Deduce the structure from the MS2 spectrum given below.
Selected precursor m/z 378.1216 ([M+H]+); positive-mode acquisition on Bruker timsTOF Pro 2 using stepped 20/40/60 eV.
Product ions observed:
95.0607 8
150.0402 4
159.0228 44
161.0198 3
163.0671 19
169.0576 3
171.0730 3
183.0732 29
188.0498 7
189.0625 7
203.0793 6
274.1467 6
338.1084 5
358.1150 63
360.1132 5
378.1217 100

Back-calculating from [M+H]+, 378.1216 - 1.0073 yields a neutral mass of 377.1143 Da.
Note: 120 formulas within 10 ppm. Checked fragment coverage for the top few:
C17H12FN9O -1.5 ppm, 97%
C14H21FN3O6P -2.3 ppm, 97%
C14H18F3N5O2S +2.6 ppm, 97%
Both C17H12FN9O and C14H18F3N5O2S rationalize the MS/MS pattern to the same extent, and the correct formula is C14H18F3N5O2S (+2.6 ppm, RDBE 7).
Peak-by-peak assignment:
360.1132 C14H17F3N5OS+, loss of water (H2O)
358.1150 C14H18F2N5O2S+, loss of hydrogen fluoride (FH)
338.1084 C14H17FN5O2S+, loss of F2H2
203.0793 C9H10F3N2+, loss of C5H9N3O2S
183.0732 C9H9F2N2+, loss of C5H10FN3O2S
171.0730 C8H9F2N2+, loss of C6H10FN3O2S
169.0576 C8H7F2N2+, loss of C6H12FN3O2S
163.0671 C9H8FN2+, loss of C5H11F2N3O2S
95.0607 C5H7N2+, loss of C9H12F3N3O2S
Structural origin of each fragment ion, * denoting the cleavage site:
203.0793 *CC1CCc2nc(C(F)(F)F)cn2C1
95.0607 *c1cn(C)c(C)n1
Structure: Cc1nc(S(=O)(=O)NCC2CCc3nc(C(F)(F)F)cn3C2)cn1C (C14H18F3N5O2S).
